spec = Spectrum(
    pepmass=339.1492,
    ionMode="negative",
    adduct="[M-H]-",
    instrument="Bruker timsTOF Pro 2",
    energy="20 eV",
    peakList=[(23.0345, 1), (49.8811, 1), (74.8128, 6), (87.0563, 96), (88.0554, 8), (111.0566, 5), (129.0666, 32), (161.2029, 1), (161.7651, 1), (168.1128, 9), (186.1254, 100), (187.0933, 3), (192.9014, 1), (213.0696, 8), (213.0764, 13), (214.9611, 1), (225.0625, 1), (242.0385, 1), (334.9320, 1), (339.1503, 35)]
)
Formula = C15H24N4O3S
Smiles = C(NC(=O)N1CCOC(CN(C)CC(N)=O)C1)c1sccc1C
